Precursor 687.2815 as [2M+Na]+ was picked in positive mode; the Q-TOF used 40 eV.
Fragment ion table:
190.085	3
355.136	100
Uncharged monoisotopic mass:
332.1460
What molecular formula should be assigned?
C14H19F3N4O2
Note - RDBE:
6
